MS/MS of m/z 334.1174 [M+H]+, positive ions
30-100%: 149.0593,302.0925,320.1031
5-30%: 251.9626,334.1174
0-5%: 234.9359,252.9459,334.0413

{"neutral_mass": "333.1113", "formula": "C19H15N3O3", "fragments": "320.1031 C18H14N3O3+; 302.0925 C18H12N3O2+; 149.0593 C9H9O2+", "neutral_losses": "CH4O (methanol) to 302.0925", "rdbe": "14", "smiles": "c1cc(Cn2c(-c3nnco3)cc3ccccc32)ccc1C(=O)OC", "instrument": "Orbitrap ID-X", "collision_energy": "NCE 20"}
